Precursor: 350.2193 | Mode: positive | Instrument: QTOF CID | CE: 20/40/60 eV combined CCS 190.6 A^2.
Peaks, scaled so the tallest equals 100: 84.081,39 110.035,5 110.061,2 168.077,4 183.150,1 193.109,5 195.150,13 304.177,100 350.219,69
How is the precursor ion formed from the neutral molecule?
[M+H]+
Molecular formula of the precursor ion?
C17H28N5O3+
Which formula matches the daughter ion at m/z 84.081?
C5H10N+
From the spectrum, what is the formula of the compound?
C17H27N5O3
Substructure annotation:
ester, aniline nitrogen, urea, piperidine, imidazole
Q: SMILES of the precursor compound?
C(=O)(NC1CCCC1)N1CCC(n2cnc(C(=O)OCC)c2N)CC1
